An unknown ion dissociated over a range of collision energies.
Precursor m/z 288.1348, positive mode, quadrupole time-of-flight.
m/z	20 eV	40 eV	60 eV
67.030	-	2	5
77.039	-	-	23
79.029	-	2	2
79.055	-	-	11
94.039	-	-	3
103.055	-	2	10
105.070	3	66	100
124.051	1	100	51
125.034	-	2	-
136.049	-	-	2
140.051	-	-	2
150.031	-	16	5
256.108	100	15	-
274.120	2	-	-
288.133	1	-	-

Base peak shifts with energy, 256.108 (C14H14N3O2+) first, then 105.070 (C8H9+) at the top of the ramp.
ADDUCT	[M+H]+
FRAGMENTS	256.108 C14H14N3O2+, 150.031 C6H4N3O2+, 124.051 C5H6N3O+, 105.070 C8H9+, 103.055 C8H7+, 79.055 C6H7+, 77.039 C6H5+
FORMULA	C15H17N3O3
SMILES	C(C(=O)Nc1cc(C(=O)OC)nn1C)c1ccccc1C
